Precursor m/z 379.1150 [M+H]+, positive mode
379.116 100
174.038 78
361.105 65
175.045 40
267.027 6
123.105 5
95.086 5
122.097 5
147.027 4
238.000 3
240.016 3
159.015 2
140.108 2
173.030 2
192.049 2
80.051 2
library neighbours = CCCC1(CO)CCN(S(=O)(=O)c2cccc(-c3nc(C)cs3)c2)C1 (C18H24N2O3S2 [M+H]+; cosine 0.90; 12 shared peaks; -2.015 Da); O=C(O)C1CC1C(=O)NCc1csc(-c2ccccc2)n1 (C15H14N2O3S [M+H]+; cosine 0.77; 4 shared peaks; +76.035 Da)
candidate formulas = C12H28Cl2N4OS2 (-1.2 ppm), C18H22N2O3S2 (+1.4 ppm), C15H23FN2O4S2 (-1.6 ppm), C13H24ClFO9 (-4.1 ppm), C16H11FN10O (-6.4 ppm); 149 CHNOPSFCl formulas within 10 ppm
formula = C18H22N2O3S2
neutral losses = H2O (water) to 361.105
smiles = Cc1csc(-c2cccc(S(=O)(=O)N3CC4CCCC(C3)C4O)c2)n1
instrument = Bruker timsTOF Pro 2
collision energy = 20/40/60 eV combined
ccs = 194.3
